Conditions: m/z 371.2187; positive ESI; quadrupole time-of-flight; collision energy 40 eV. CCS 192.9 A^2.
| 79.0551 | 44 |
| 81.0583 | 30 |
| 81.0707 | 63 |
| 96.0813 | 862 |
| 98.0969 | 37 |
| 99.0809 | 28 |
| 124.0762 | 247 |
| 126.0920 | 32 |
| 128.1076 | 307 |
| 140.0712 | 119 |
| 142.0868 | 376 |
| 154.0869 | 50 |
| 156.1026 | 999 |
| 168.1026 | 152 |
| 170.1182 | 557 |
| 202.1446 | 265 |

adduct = [M+H]+
candidate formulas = C18H36ClFO2S (+1.5 ppm), C24H28F2O (+1.6 ppm), C18H30N2O6 (+2.8 ppm); 48 CHNOPSFCl formulas within 10 ppm
formula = C18H30N2O6
fragments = 170.1182 C9H16NO2+, 156.1026 C8H14NO2+, 142.0868 C7H12NO2+, 128.1076 C7H14NO+, 96.0813 C6H10N+
smiles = CCOC(=O)C1(COC)CCN(C(=O)NC2CCC(C(=O)O)CC2)CC1
